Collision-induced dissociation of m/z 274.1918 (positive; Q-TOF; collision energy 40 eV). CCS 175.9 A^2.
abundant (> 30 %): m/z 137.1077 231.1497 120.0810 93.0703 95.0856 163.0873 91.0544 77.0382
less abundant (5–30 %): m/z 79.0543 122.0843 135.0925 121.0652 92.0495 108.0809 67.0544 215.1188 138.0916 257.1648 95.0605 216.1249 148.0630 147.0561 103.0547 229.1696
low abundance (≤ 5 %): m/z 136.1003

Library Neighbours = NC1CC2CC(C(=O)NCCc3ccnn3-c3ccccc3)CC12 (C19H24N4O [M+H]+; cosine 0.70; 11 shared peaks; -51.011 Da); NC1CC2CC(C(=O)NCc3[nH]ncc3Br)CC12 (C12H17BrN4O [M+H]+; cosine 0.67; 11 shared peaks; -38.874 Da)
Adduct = [M+H]+
Formula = C16H23N3O
Fragments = 231.1497 C14H19N2O+; 137.1077 C8H13N2+; 120.0810 C8H10N+
Smiles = C1(C(=O)Nc2ccc(C(C)C)nc2)CC2CC(N)C2C1
